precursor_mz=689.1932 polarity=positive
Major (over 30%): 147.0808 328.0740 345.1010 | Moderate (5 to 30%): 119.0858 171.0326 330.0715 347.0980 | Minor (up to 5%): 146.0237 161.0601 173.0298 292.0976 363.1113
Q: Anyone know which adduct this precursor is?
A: [2M+H]+
Q: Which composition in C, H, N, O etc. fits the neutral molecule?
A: C18H17ClN2O3
Q: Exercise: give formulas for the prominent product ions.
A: 328.0740 C18H15ClNO3+, 171.0326 C7H8ClN2O+, 147.0808 C10H11O+
Q: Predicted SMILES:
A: Cc1cc2c(cc1C)C(C(=O)Nc1cc(C(N)=O)ccc1Cl)CO2
Q: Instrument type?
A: Bruker timsTOF Pro 2
Q: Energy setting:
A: 20/40/60 eV combined
Q: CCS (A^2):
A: 241.4
